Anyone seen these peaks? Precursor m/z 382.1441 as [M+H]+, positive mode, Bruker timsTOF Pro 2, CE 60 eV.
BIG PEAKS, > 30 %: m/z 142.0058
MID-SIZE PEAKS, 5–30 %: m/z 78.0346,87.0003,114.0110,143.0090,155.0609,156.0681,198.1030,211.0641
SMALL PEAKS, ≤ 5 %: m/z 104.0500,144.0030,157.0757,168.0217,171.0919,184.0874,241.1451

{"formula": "C20H20ClN5O", "groups": "amide, aniline nitrogen, benzene ring, piperazine, pyrimidine, aryl chloride", "smiles": "Cn1cc(Cl)cc1C(=O)N1CCN(c2ccnc(-c3ccccc3)n2)CC1"}
